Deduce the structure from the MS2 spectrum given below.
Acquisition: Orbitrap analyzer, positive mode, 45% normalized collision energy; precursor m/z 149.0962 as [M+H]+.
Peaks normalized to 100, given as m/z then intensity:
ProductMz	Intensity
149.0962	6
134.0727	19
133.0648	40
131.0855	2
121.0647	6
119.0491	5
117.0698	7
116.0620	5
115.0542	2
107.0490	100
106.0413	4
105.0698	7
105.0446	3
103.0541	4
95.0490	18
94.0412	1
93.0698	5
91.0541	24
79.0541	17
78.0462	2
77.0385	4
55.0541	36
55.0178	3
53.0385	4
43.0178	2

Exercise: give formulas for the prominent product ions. 133.0648 C9H9O+, 107.0490 C7H7O+, 91.0541 C7H7+. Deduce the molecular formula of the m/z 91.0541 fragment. C7H7+. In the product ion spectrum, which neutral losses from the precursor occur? C3H6 (propene) to 107.0490. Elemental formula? C10H12O. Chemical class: Hydrocarbon derivatives > Tropones. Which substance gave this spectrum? Nezukone. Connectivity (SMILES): CC(C)c1cccc(=O)cc1.
